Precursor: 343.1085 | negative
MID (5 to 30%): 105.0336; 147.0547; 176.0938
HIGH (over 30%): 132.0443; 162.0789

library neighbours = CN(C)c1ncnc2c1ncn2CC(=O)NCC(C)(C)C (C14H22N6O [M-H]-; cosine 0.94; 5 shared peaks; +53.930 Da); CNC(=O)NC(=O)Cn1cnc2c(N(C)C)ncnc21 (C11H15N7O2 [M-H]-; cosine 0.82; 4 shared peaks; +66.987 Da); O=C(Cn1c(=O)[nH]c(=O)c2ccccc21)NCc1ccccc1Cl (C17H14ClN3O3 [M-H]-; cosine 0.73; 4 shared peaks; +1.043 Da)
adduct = [M-H]-
candidate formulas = C13H17F5N2O3 (-0.5 ppm), C16H17ClN6O (+1.6 ppm), C15H30Cl2S2 (-2.4 ppm), C12H23F2N2O3PS (+6.6 ppm), C17H12N8O (+6.9 ppm); 81 CHNOPSFCl formulas within 10 ppm
formula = C16H17ClN6O
groups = amide, benzene ring, imidazole, pyrimidine, aryl chloride
smiles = Cc1ccc(NC(=O)Cn2cnc3c(N(C)C)ncnc32)cc1Cl
instrument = Bruker timsTOF Pro 2
collision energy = 40 eV
ccs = 187.5
